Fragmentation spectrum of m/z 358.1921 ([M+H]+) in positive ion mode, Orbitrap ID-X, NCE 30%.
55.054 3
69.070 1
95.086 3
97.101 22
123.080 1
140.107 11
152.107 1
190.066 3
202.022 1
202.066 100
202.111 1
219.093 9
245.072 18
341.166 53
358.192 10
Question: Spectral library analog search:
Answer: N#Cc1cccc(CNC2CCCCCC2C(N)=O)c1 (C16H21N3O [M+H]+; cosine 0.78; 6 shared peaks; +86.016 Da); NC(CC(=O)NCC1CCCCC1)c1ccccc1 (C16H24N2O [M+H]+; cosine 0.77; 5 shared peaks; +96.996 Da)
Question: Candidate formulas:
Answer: C17H28ClF4N (+0.5 ppm), C20H24FN3O2 (-1.2 ppm), C23H23N3O (+2.0 ppm), C13H29F2N5S2 (+4.4 ppm), C14H29ClFN3O4 (+4.9 ppm); 24 CHNOPSFCl formulas within 5 ppm
Question: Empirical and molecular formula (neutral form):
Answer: C20H24FN3O2
Question: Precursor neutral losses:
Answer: H3N (ammonia) to 341.166
Question: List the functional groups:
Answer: amide, primary amine, benzene ring, pyridine, aryl fluoride
Question: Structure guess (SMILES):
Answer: CC1(N)CCCCC1C(=O)NCc1ccc(Oc2cccnc2)c(F)c1
